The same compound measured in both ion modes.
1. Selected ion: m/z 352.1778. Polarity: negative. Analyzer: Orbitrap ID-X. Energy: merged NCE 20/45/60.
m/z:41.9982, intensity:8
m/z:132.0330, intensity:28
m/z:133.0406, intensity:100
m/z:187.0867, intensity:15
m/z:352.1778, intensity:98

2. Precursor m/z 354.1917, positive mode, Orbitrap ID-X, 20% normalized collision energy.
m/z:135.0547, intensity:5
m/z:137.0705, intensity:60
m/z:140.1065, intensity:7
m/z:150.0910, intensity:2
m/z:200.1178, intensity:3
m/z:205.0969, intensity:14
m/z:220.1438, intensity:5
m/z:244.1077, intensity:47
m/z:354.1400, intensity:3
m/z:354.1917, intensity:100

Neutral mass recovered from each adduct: 353.1851 from 352.1778 as [M-H]-; 353.1844 from 354.1917 as [M+H]+.
FORMULA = C19H23N5O2
FRAGMENTS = from the [M+H]+ precursor, 244.1077 C13H14N3O2+, 220.1438 C12H18N3O+, 200.1178 C12H14N3+, 137.0705 C7H9N2O+, 135.0547 C7H7N2O+
SMILES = Cc1cc(C(=O)N2CCC(n3c(=O)[nH]c4ccccc43)CC2)n(CC)n1
